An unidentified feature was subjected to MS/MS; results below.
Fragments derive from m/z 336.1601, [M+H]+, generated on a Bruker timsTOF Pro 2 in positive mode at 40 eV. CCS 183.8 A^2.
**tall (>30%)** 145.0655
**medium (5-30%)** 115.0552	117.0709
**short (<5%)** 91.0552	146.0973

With [M+H]+ as the ion type, we get M = 336.1601 - 1.0073 = 335.1528.
Elemental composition C21H21NO3 (+2.0 ppm, RDBE 12), picked from 42 formulas within 10 ppm.
Which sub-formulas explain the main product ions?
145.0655 C10H9O+, loss of C11H13NO2
117.0709 C9H9+, loss of C12H13NO3
115.0552 C9H7+, loss of C12H15NO3
Product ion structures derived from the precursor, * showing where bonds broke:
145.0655 *C(=O)c1ccc2c(c1)CCC2
117.0709 *c1ccc2c(c1)CCC2
115.0552 *c1ccc2c(c1)CCC2
Conclusion: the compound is O=C(c1ccc2c(c1)CCC2)N1CCC(C(=O)O)(c2ccccc2)C1, formula C21H21NO3.
